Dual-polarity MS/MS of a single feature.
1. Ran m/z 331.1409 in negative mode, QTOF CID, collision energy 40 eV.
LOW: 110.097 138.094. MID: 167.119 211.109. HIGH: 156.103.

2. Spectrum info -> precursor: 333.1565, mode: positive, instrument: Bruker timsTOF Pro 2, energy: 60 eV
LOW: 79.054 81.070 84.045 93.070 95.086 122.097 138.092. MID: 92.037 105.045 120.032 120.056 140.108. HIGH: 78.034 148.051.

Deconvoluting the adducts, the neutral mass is 332.1482 from 331.1409 as [M-H]-; 332.1492 from 333.1565 as [M+H]+.
Q: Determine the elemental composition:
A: C16H20N4O4
Q: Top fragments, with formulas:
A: from the [M+H]+ precursor, 148.051 C7H6N3O+; 140.108 C8H14NO+; 138.092 C8H12NO+; 120.056 C6H6N3+; 78.034 C5H4N+
Q: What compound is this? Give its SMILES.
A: C1(CCC(=O)O)CCCCN1C(=O)Cn1nc2ccccn2c1=O
Q: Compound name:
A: 3-[1-(2-{3-oxo-2H,3H-[1,2,4]triazolo[4,3-a]pyridin-2-yl}acetyl)piperidin-2-yl]propanoic acid
